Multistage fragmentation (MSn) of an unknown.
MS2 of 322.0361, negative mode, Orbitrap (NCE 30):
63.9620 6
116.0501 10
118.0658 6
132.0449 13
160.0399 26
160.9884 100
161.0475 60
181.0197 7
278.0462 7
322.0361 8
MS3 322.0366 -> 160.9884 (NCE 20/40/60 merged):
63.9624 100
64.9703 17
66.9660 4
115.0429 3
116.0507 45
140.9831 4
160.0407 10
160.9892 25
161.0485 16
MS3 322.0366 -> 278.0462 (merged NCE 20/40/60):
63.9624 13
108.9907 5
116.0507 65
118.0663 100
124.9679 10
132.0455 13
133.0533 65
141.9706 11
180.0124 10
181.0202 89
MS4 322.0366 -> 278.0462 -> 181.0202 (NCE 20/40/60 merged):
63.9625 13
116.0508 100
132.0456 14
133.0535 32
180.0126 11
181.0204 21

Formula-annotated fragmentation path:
C12H11F3NO4S- -(CO2)-> C11H11F3NO2S- -(C3H4F3)-> C8H7NO2S-
ADDUCT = [M-H]-
FORMULA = C12H12F3NO4S
SMILES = O=C(O)c1ccc2c(c1)CCN2S(=O)(=O)CCC(F)(F)F
